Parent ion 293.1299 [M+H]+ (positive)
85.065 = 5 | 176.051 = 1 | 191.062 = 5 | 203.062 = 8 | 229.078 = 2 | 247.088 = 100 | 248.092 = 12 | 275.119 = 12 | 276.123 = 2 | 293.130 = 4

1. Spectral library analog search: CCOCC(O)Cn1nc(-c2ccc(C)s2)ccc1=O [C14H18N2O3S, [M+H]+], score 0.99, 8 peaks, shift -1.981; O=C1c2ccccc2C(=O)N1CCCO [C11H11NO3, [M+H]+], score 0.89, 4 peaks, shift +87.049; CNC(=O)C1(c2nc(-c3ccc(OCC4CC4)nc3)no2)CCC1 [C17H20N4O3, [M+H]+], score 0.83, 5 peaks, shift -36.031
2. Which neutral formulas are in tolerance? C15H17FN2O3 (+1.0 ppm), C11H21F4O2P (+3.7 ppm), C8H14F2N8O2 (+6.3 ppm); 30 CHNOPSFCl formulas within 10 ppm
3. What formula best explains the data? C15H17FN2O3
4. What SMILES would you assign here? CCOCC(O)Cn1nc(-c2ccccc2F)ccc1=O
5. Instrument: Bruker timsTOF Pro 2
6. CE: 20 eV
7. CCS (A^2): 165.1
